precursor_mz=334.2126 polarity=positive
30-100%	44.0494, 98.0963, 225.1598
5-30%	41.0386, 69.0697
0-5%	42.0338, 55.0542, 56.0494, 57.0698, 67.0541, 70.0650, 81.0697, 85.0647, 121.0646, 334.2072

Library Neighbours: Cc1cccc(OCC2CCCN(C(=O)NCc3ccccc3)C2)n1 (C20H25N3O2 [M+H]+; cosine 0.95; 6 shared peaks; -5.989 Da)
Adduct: [M+H]+
Neutral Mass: 333.2052
Formula: C18H27N3O3
Fragments: 225.1598 C12H21N2O2+, 98.0963 C6H12N+, 69.0697 C5H9+, 44.0494 C2H6N+, 41.0386 C3H5+
Smiles: Cc1cc(OCC2CCCN(C(=O)NC3CCOCC3)C2)ccn1
Instrument: Orbitrap ID-X, MSn scans merged into one pseudo-MS2
Collision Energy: NCE 15/20/40/60 merged
